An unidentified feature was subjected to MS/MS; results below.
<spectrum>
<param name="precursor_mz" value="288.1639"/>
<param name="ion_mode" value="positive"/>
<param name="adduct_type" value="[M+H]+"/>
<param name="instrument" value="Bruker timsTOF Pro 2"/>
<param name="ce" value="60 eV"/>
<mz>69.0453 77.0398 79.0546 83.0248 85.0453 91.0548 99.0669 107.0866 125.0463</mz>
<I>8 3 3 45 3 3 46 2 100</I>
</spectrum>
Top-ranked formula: C12H19F2N5O
Elucidated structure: Cn1nncc1NC(=O)NCCC1CCC(F)(F)CC1
